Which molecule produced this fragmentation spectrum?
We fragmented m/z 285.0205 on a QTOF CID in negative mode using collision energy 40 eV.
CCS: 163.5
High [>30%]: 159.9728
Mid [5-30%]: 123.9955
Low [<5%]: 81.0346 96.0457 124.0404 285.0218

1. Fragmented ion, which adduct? [M-H]-
2. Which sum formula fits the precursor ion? C12H11Cl2N2O2-
3. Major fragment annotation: 159.9728 C6H4Cl2N-; 123.9955 C6H3ClN-; 96.0457 C5H6NO-
4. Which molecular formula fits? C12H12Cl2N2O2
5. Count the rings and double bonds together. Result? 7
6. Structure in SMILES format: O=C1CCCC(C(=O)Nc2ccc(Cl)c(Cl)c2)N1
7. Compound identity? (2R)-N-(3,4-dichlorophenyl)-6-oxopiperidine-2-carboxamide
